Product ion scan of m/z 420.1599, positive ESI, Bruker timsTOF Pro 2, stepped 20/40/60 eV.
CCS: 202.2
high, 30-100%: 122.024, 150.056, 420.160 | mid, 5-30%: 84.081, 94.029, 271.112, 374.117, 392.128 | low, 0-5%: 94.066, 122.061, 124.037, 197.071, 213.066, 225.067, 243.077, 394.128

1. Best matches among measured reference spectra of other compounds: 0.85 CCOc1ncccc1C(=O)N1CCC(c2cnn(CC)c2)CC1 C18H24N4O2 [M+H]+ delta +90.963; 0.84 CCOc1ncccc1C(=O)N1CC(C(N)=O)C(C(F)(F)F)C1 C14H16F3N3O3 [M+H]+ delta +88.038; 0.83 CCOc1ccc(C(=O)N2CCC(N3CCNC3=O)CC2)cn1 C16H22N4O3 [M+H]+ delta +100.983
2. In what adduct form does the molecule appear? [M+H]+
3. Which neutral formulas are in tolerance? C16H28ClF2NO7 (+0.9 ppm), C20H25N3O5S (+2.7 ppm), C13H28ClF2N7S2 (+5.3 ppm), C18H24F3N3O3S (+8.5 ppm); 150 CHNOPSFCl formulas within 10 ppm
4. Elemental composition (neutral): C20H25N3O5S
5. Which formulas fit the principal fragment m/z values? 392.128 C18H22N3O5S+; 150.056 C8H8NO2+; 122.024 C6H4NO2+
6. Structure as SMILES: CCOc1ncccc1C(=O)Nc1ccc(OC)c(S(=O)(=O)N2CCCCC2)c1
